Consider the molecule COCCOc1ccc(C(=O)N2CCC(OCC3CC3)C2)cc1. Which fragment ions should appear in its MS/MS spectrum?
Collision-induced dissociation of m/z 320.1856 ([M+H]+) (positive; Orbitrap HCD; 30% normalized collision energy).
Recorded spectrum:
[55.0542, 0.09] C4H7+
[59.0491, 0.04] C3H7O+
[114.0548, 0.03] C5H8NO2+
[121.0282, 0.25] C7H5O2+
[179.0701, 1.00] C10H11O3+
[266.1385, 0.37] C14H20NO4+
